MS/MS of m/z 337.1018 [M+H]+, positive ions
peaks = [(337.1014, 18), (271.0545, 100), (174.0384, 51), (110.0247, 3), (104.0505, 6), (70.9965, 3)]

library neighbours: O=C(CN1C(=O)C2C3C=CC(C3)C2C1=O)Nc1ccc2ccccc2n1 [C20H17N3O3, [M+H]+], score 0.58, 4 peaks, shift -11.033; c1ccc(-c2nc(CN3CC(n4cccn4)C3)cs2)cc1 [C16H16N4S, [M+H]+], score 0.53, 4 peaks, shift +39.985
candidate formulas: C10H16F4N2O6 (+0.2 ppm), C12H21F4O2PS (+2.7 ppm), C19H16N2O2S (+3.8 ppm), C16H20N2O2S2 (-6.2 ppm); 90 CHNOPSFCl formulas within 10 ppm
formula: C19H16N2O2S
smiles: C1(=O)C2C3C=CC(C3)C2C(=O)N1Cc1csc(-c2ccccc2)n1
name: (1R,2R,6S,7S)-4-[(2-phenyl-1,3-thiazol-4-yl)methyl]-4-azatricyclo[5.2.1.0,2,6]dec-8-ene-3,5-dione
instrument: Bruker timsTOF Pro 2
collision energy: stepped 20/40/60 eV
